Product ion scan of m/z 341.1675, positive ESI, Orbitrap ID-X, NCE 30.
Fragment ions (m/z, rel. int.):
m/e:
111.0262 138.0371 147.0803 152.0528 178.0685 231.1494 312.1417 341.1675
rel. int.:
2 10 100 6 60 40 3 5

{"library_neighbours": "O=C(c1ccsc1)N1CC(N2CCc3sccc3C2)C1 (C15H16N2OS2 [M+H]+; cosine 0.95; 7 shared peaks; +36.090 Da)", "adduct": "[M+H]+", "formula": "C20H24N2OS", "fragments": "231.1494 C14H19N2O+, 178.0685 C10H12NS+, 147.0803 C10H11O+", "rdbe": "10", "smiles": "CCCc1ccc(C(=O)N2CC(N3CCc4sccc4C3)C2)cc1"}
